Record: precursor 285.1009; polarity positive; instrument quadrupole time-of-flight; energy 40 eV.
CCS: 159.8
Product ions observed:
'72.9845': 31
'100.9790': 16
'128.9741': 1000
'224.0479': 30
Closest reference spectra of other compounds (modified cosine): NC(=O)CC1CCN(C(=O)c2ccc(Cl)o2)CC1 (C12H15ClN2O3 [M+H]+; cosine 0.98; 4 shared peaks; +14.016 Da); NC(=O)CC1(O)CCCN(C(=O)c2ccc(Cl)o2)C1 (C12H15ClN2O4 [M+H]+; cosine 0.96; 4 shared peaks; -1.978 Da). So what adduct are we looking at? [M+H]+. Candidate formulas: C8H14F2N4O5 (+1.4 ppm), C13H17ClN2O3 (+3.0 ppm), C9H10F2N8O (-3.3 ppm), C19H12N2O (-4.7 ppm), C14H12N4O3 (+9.4 ppm); 31 CHNOPSFCl formulas within 10 ppm. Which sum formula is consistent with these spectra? C13H17ClN2O3. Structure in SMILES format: NC(=O)CCC1CCCN(C(=O)c2ccc(Cl)o2)C1.
